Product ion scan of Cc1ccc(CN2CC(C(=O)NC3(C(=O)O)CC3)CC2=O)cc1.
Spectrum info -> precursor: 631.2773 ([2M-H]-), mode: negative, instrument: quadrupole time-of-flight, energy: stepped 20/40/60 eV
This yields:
Peak: 315.135 / 100; Peak: 271.144 / 11; Peak: 214.087 / 3; Peak: 138.056 / 14; Peak: 100.040 / 5
Ion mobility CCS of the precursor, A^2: 238.6
